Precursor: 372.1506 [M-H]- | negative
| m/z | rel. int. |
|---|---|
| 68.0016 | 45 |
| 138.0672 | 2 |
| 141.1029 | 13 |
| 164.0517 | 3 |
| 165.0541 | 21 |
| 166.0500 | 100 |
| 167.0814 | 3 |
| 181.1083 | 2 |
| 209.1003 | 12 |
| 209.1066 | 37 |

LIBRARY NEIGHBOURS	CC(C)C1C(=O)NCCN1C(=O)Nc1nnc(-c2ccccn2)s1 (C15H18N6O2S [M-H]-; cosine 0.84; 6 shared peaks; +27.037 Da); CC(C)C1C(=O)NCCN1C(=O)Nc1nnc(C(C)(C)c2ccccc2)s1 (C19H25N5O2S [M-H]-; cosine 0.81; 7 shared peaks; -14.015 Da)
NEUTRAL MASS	373.1572
CANDIDATE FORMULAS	C18H23N5O2S (+1.7 ppm), C13H23F4N5OS (+5.2 ppm), C14H27Cl2F2N5 (-8.8 ppm); 76 CHNOPSFCl formulas within 10 ppm
FORMULA	C18H23N5O2S
FRAGMENTS	141.1029 C7H13N2O-; 68.0016 C2N2O-
SMILES	Cc1cc(C)cc(-c2nnc(NC(=O)N3CCNC(=O)C3C(C)C)s2)c1
INSTRUMENT	Bruker timsTOF Pro 2
COLLISION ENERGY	60 eV
CCS	201.9
